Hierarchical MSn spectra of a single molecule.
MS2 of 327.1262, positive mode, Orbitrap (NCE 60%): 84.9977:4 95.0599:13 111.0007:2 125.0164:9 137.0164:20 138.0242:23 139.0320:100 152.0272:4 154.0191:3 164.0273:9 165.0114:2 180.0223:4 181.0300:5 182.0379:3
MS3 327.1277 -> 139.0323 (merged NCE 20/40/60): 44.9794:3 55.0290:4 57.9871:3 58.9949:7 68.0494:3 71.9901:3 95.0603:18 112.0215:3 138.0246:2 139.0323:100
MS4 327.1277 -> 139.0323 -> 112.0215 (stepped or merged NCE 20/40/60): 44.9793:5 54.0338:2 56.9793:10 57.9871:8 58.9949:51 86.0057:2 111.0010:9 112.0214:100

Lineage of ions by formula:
C17H19N4OS+ -(C11H12N2O)-> C6H7N2S+ -(CHN)-> C5H6NS+
Which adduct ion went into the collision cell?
[M+H]+
Chemical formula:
C17H18N4OS
Structure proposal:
Cc1nc2sccn2c1C(=O)NN=Cc1ccc(C(C)C)cc1
Can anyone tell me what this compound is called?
N'-(4-isopropylbenzylidene)-6-methylimidazo[2,1-b][1,3]thiazole-5-carbohydrazide
